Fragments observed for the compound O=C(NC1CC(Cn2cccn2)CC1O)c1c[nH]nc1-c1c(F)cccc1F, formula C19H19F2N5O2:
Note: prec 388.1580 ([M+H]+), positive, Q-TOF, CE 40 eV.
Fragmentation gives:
69.045	3
79.055	6
96.081	5
114.092	16
180.026	3
182.130	4
207.037	100
